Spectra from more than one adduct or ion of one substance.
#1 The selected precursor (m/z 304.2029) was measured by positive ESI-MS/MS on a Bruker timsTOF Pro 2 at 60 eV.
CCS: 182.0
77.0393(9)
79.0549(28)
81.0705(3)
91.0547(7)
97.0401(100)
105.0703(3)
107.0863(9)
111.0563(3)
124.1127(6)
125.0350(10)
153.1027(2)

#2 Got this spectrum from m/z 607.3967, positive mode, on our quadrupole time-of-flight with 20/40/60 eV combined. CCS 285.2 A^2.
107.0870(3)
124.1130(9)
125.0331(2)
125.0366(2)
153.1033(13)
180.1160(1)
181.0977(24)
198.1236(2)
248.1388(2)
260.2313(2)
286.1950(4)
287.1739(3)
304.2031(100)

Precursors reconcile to 303.1956 from 304.2029 as [M+H]+; 303.1947 from 607.3967 as [2M+H]+.
{"formula": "C17H25N3O2", "fragments": "from the [M+H]+ precursor, 125.0350 C5H5N2O2+, 107.0863 C8H11+, 97.0401 C4H5N2O+, 79.0549 C6H7+, 77.0393 C6H5+", "smiles": "CC(C)Cn1[nH]c(CC(=O)NC2C3C4CCC(C4)C23)cc1=O", "name": "2-[1-(2-methylpropyl)-5-oxo-2,5-dihydro-1H-pyrazol-3-yl]-N-{tricyclo[3.2.1.0,2,4]octan-3-yl}acetamide"}
